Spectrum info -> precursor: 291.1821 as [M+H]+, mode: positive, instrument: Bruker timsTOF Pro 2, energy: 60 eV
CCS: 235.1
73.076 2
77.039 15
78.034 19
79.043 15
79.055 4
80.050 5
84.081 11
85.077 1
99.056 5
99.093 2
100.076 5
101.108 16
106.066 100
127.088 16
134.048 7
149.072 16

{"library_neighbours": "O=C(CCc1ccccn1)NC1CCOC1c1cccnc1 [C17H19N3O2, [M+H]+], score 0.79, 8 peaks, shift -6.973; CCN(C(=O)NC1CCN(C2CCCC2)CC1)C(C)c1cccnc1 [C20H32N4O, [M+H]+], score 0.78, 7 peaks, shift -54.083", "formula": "C15H22N4O2", "rdbe": "7", "smiles": "CC(=O)N1CCCN(C(=O)NC(C)c2cccnc2)CC1", "name": "4-acetyl-N-[1-(pyridin-3-yl)ethyl]-1,4-diazepane-1-carboxamide"}
